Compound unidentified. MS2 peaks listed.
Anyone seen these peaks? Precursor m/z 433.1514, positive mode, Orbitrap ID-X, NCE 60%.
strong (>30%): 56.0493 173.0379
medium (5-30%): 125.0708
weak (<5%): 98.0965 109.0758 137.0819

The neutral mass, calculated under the [M+H]+ assumption, is 433.1514 - 1.0073 = 432.1441 Da.
Neutral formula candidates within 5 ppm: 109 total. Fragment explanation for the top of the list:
C16H20N10O3S +0.2 ppm, 100%
C18H23F3N4O3S -0.4 ppm, 100%
C24H16N8O -1.4 ppm, 100%
C23H20N4O5 +1.7 ppm, 100%
Coverage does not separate C18H23F3N4O3S from C24H16N8O; the formula is C18H23F3N4O3S (-0.4 ppm, RDBE 8).
Product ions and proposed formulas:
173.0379 C6H9N2O2S+, loss of C12H15F3N2O
109.0758 C6H9N2+, loss of C12H15F3N2O3S
56.0493 C3H6N+, loss of C15H18F3N3O3S
Q: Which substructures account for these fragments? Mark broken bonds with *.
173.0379 *S(=O)(=O)c1c(C)nn(C)c1C
109.0758 *c1c(C)nn(C)c1C
Correct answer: Cc1nn(C)c(C)c1S(=O)(=O)N1CCC(COc2cccc(C(F)(F)F)n2)CC1 with formula C18H23F3N4O3S
